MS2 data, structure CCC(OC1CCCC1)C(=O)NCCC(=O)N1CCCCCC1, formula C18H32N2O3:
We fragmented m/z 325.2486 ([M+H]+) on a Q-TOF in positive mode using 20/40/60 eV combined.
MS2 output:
m/z;Intensity [%];ion
72.045;7;C3H6NO+
83.086;3;C6H11+
98.097;5;C6H12N+
100.039;3;C4H6NO2+
100.113;100;C6H14N+
116.071;14;C5H10NO2+
126.092;8;C7H12NO+
142.123;3;C8H16NO+
154.123;84;C9H16NO+
158.082;31;C7H12NO3+
171.150;25;C9H19N2O+
181.134;3;C10H17N2O+
211.181;15;C12H23N2O+
226.145;36;C12H20NO3+
257.187;52;C13H25N2O3+
325.250;85;C18H33N2O3+
